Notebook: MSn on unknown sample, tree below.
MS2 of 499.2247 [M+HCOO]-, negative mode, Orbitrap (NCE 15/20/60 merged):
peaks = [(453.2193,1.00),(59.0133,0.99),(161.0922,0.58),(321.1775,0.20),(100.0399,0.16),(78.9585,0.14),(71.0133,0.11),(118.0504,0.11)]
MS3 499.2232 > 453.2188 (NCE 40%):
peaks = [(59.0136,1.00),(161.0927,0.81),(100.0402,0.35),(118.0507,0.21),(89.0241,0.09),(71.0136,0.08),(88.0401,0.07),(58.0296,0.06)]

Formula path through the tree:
C18H35N4O12- -(CH2O2)-> C17H33N4O10-
Composition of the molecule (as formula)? C17H34N4O10. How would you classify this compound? Carbohydrates and carbohydrate conjugates. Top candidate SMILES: OC1C(CN)OC(OC2C(N)CC(N)C(O)C2OC2OC(CO)C(O)C2O)C(N)C1O. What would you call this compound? ribostamycin.
